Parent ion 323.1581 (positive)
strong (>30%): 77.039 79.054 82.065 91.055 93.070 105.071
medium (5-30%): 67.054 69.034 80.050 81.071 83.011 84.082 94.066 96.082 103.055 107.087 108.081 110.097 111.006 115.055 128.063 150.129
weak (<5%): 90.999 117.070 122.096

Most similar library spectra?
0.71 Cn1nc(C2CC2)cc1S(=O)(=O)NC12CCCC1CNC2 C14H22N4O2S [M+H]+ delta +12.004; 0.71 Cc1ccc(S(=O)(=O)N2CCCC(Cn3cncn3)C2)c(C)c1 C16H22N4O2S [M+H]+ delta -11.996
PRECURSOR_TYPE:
[M+H]+
Which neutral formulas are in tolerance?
C14H21F3N2O3 (+1.2 ppm), C20H22N2S (+1.4 ppm), C9H19FN8O4 (-1.6 ppm), C10H20F2N8S (+2.6 ppm); 39 CHNOPSFCl formulas within 10 ppm
Q: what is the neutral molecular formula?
C14H21F3N2O3
The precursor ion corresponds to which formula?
C14H22F3N2O3+
Which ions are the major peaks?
111.006 C3H2F3O+; 93.070 C7H9+; 82.065 C5H8N+; 79.054 C6H7+; 77.039 C6H5+
Annotated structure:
NC(=O)C1CCOC1CC1CCN(C(=O)CC(F)(F)F)CC1
Instrument:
Bruker timsTOF Pro 2
Which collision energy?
60 eV
CCS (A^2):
160.4
